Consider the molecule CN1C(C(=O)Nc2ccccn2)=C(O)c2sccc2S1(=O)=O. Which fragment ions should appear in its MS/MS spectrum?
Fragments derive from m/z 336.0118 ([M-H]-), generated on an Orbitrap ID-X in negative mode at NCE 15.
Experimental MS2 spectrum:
{"mz": [136.9938,152.0169,272.0485,336.0100],
 "intensity": [4,32,100,14]}
